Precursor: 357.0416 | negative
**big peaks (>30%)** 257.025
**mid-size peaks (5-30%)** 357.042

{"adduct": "[M-H]-", "formula": "C15H16Cl2N2O4", "smiles": "Clc1cc(Cl)cc(NC(=O)C2CCCN2C(=O)CCC(=O)O)c1", "name": "4-{2-[(3,5-dichlorophenyl)carbamoyl]pyrrolidin-1-yl}-4-oxobutanoic acid", "instrument": "Bruker timsTOF Pro 2", "collision_energy": "20 eV", "ccs": "180.8"}
